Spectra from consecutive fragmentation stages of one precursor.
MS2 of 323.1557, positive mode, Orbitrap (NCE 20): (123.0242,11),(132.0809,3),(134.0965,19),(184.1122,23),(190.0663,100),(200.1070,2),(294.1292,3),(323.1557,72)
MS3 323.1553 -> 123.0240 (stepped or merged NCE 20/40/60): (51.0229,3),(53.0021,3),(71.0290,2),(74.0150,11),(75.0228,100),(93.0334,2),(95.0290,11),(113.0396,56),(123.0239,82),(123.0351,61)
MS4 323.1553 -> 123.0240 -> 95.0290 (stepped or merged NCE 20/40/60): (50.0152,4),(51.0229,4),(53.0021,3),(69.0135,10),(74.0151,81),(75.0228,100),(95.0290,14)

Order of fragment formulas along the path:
C20H20FN2O+ -(C13H16N2)-> C7H4FO+ -(CO)-> C6H4F+
{"adduct": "[M+H]+", "formula": "C20H19FN2O", "smiles": "O=C(NCC#CCN1CCc2ccccc2C1)c1cccc(F)c1"}
